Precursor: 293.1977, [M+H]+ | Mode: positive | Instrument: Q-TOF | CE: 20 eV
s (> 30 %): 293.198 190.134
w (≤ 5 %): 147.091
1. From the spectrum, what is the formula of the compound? C15H24N4O2
2. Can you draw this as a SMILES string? C(CN1CCC(c2nccc(C)n2)CC1)C(=O)N(C)OC
